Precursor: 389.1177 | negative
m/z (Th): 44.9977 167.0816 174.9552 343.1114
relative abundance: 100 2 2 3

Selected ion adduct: [M+HCOO]-. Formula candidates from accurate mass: C18H20N2O3S (+0.1 ppm), C11H14F6N6 (+3.1 ppm), C11H23ClFN4O3P (+4.3 ppm); 41 CHNOPSFCl formulas within 5 ppm. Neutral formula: C18H20N2O3S. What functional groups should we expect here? amide, furan, thiophene. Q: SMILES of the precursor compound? Cc1noc(C)c1CCC(=O)NCC(c1ccsc1)c1ccco1. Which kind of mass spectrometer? Orbitrap ID-X. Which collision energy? NCE 20.
